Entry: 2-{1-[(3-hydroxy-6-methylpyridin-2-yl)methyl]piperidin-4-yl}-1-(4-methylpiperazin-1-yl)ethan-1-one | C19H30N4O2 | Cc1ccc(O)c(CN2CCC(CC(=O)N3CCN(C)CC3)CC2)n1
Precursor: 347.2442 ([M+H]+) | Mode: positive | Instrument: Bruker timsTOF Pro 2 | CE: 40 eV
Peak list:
[226.191,8]
[209.165,7]
[140.107,5]
[126.092,70]
[122.060,100]
[101.108,47]
[96.081,2]
[94.065,12]
[83.049,3]
[82.065,15]
CCS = 190.8
